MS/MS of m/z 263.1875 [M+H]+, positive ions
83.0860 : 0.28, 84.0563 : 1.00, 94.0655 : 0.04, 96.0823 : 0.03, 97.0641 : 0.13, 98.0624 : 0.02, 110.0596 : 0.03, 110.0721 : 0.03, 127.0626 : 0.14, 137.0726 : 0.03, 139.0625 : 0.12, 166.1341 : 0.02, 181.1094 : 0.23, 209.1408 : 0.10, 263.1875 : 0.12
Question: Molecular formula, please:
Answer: C14H22N4O
Question: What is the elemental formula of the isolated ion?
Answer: C14H23N4O+
Question: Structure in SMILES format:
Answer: Cn1nncc1C(=O)N(CC1CC1)C1CCCCC1
Question: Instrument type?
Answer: Bruker timsTOF Pro 2
Question: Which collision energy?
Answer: 40 eV
Question: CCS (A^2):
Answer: 165.9
